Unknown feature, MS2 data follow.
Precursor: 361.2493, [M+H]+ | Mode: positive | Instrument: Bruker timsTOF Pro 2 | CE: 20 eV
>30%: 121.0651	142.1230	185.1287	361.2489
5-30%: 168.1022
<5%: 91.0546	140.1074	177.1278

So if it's [M+H]+, the molecule itself is 361.2493 - 1.0073 = 360.2420 Da.
Candidate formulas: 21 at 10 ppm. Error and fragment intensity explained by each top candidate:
C21H32N2O3 +2.0 ppm, 100%
C15H33N6O2P +4.9 ppm, 100%
C14H29FN8O2 +6.3 ppm, 100%
Tied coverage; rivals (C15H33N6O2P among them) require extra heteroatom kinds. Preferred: C21H32N2O3, +2.0 ppm, RDBE 7.
Major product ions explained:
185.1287 C9H17N2O2+, loss of C12H16O
168.1022 C9H14NO2+, loss of C12H19NO
142.1230 C8H16NO+, loss of C13H17NO2
140.1074 C8H14NO+, loss of C13H19NO2
121.0651 C8H9O+, loss of C13H24N2O2
Assign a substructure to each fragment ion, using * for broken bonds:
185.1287 *NC(=O)N1CCC(C2CCOC2)C1
168.1022 *C(=O)N1CCC(C2CCOC2)C1
142.1230 *N1CCC(C2CCOC2)C1
140.1074 *N1CCC(C2CCOC2)C1
The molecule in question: N-[1-(2-methoxyphenyl)-3-methylbutan-2-yl]-3-(oxolan-3-yl)pyrrolidine-1-carboxamide (C21H32N2O3), SMILES COc1ccccc1CC(NC(=O)N1CCC(C2CCOC2)C1)C(C)C.
